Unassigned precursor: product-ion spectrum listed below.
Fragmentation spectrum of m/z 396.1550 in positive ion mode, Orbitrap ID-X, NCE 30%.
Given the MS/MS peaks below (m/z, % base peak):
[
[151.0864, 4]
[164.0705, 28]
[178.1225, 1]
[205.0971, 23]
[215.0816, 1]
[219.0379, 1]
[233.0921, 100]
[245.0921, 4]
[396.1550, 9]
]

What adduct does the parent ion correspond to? [M+H]+. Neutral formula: C21H21N3O5. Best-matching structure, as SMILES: O=C(Nc1cnc2c(c1)COCC2)C1CC(=O)N(c2ccc3c(c2)OCCO3)C1.
